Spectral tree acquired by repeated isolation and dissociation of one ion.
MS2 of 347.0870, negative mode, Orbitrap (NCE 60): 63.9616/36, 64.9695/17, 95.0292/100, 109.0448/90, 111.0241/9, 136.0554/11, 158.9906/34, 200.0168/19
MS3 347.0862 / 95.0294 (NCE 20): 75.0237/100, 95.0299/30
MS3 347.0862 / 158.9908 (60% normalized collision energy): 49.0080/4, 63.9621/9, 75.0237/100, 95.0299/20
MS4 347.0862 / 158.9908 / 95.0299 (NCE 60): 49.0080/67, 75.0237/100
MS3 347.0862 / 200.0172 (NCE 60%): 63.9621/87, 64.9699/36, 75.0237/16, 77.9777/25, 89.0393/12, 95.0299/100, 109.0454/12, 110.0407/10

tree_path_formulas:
C17H16FN2O3S-, minus C11H12N2O3S gives C6H4F-
- which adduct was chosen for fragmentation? [M-H]-
- Predicted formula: C17H17FN2O3S
- Structure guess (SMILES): c1(F)cccc(S(=O)(=O)NC2CCN(c3ccc(C)cc3)C2=O)c1
- Best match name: 3-FLUORO-N-[1-(4-METHYLPHENYL)-2-OXOPYRROLIDIN-3-YL]BENZENE-1-SULFONAMIDE
